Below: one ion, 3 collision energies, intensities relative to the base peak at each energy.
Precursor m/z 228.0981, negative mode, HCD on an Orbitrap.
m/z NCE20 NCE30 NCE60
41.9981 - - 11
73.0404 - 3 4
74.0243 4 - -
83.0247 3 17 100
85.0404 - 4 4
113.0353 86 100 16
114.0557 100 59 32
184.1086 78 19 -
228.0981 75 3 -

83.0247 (C3H3N2O-) becomes the base peak at high energy, while 114.0557 (C5H8NO2-) holds that role at low energy.
1. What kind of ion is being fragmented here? [M-H]-
2. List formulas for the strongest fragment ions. 184.1086 C8H14N3O2-, 114.0557 C5H8NO2-, 113.0353 C4H5N2O2-, 83.0247 C3H3N2O-, 41.9981 CNO-
3. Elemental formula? C9H15N3O4
4. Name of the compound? H-Gly-Gly-Pro-OH
5. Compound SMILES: NCC(=O)NCC(=O)N1CCCC1C(=O)O
